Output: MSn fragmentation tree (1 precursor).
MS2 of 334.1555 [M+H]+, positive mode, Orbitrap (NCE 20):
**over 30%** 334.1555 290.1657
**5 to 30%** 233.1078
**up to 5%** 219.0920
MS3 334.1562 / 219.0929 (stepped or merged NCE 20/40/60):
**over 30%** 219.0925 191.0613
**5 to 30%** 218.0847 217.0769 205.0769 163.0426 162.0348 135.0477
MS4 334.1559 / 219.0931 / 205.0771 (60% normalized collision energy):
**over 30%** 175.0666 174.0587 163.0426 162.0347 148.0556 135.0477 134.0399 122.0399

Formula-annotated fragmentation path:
C17H21FN3O3+, minus C5H9NO2 gives C12H12FN2O+, minus CH2 gives C11H10FN2O+
FORMULA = C17H20FN3O3
SMILES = CCn1cc(C(=O)O)c(=O)c2cc(F)c(N3CCN(C)CC3)cc21
NAME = Pefloxacin
